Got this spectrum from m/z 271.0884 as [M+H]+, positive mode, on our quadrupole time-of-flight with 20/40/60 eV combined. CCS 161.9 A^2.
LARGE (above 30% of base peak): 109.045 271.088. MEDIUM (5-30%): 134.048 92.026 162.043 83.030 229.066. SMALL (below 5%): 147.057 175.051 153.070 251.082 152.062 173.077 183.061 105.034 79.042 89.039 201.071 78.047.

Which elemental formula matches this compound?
C15H11FN2O2
What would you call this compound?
2-{3-[(4-fluorophenyl)methoxy]phenyl}-1,3,4-oxadiazole
Which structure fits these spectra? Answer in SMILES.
c1ccc(-c2nnco2)cc1OCc1ccc(F)cc1
